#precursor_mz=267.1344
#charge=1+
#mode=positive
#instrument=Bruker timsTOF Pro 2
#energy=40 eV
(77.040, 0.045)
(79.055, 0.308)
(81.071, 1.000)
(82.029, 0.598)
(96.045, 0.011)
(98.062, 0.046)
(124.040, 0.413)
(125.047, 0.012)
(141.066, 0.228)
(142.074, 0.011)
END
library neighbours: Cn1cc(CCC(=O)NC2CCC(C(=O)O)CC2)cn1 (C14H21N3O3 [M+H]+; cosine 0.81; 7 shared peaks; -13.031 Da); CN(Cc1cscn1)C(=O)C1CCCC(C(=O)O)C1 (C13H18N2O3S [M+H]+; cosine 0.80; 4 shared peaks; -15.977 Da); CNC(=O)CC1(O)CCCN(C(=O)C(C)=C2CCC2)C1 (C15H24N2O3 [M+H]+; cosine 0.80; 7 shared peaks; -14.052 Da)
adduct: [M+H]+
neutral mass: 266.1267
candidate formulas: C13H18N2O4 (+1.8 ppm), C14H19FN2S (+6.9 ppm), C13H18F4O (-8.5 ppm); 16 CHNOPSFCl formulas within 10 ppm
formula: C13H18N2O4
smiles: Cc1noc(C)c1C(=O)NC1CCC(C(=O)O)CC1
name: 4-(3,5-dimethyl-1,2-oxazole-4-amido)cyclohexane-1-carboxylic acid
